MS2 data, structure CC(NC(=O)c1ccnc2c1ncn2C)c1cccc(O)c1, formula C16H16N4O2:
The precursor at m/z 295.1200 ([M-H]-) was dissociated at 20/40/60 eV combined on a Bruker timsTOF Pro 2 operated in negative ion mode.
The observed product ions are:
Dominant [>30%]: [119.0503 [C8H7O-] 295.1206 [C16H15N4O2-]]
Intermediate [5-30%]: [117.0330 [C8H5O-] 162.0564 [C9H8NO2-]]
Minor [<5%]: [93.0352 [C6H5O-] 132.0560 [C7H6N3-]]
